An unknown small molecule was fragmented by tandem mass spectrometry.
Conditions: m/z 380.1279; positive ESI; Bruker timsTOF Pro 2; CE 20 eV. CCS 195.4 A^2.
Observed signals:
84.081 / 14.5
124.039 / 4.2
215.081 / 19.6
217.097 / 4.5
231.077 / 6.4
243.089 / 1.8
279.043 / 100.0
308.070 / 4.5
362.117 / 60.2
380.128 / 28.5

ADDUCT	[M+H]+
FORMULA	C17H21N3O5S
GROUPS	amide, alcohol, sulfonamide, benzene ring, piperidine
SMILES	Cc1nc(C)c(C(=O)Nc2ccc(S(=O)(=O)N3CCCC(O)C3)cc2)o1
